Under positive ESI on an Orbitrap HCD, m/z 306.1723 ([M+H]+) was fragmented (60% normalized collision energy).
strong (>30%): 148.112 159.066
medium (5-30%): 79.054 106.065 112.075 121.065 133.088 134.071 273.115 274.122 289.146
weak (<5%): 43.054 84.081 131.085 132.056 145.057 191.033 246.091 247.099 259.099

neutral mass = 305.1640
formula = C18H19N5
precursor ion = C18H20N5+
fragments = 289.146 C18H17N4+, 274.122 C17H14N4+, 273.115 C17H13N4+, 247.099 C15H11N4+, 246.091 C15H10N4+, 159.066 C8H7N4+, 134.071 C7H8N3+, 79.054 C6H7+
groups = guanidine, benzene ring, imidazole
smiles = CC(C)c1ccc(C2N=C(N)Nc3nc4ccccc4n32)cc1
